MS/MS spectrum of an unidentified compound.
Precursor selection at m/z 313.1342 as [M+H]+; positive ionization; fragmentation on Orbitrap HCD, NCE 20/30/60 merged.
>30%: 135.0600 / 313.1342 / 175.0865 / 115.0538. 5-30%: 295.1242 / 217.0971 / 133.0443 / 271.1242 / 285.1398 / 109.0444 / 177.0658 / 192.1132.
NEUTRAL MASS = 312.1274
PRECURSOR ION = C18H18FN2O2+
FRAGMENTS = 295.1242 C18H16FN2O+; 217.0971 C12H13N2O2+; 175.0865 C10H11N2O+; 135.0600 C9H8F+; 115.0538 C9H7+
FORMULA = C18H17FN2O2
SMILES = CC(=O)Nc1cccc(NC(=O)C2(c3ccc(F)cc3)CC2)c1
